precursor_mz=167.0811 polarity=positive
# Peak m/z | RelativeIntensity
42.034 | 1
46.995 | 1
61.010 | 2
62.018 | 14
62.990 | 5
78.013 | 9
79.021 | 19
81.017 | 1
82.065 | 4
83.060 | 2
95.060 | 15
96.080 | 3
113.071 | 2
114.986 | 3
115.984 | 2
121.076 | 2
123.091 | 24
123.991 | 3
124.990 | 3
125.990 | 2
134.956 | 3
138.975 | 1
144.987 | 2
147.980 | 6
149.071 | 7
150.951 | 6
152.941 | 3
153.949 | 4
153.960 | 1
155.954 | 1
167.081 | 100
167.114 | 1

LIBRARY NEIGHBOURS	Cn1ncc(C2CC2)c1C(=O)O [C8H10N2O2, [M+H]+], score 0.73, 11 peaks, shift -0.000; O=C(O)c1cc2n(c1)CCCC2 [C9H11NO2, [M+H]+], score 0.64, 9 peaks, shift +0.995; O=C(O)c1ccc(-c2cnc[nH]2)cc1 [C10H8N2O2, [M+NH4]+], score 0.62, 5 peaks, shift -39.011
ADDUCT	[M+H]+
FORMULA	C8H10N2O2
FRAGMENTS	149.071 C8H9N2O+; 123.091 C7H11N2+; 95.060 C5H7N2+
NEUTRAL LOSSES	H2O (water) to 149.071; CO2 (carbon dioxide) to 123.091
SMILES	Cn1ncc(C(=O)O)c1C1CC1
INSTRUMENT	Orbitrap ID-X
COLLISION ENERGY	NCE 20
